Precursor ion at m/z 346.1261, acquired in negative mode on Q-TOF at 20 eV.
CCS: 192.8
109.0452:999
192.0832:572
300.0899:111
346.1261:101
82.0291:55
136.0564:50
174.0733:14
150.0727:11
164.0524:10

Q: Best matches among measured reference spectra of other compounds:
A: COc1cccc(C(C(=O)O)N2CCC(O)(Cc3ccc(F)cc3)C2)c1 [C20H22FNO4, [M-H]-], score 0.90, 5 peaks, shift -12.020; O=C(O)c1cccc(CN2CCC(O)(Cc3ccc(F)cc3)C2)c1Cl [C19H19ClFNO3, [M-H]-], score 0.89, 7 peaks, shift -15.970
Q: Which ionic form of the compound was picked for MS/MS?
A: [M-H]-
Q: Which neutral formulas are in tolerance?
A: C19H19F2NO3 (+0.2 ppm), C14H22F5NOS (-2.4 ppm), C8H23Cl2N9O2 (-5.2 ppm); 64 CHNOPSFCl formulas within 10 ppm
Q: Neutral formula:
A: C19H19F2NO3
Q: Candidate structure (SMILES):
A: O=C(O)C(c1ccc(F)cc1)N1CCC(O)(Cc2ccc(F)cc2)C1
Q: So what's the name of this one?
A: 2-(4-fluorophenyl)-2-{3-[(4-fluorophenyl)methyl]-3-hydroxypyrrolidin-1-yl}acetic acid
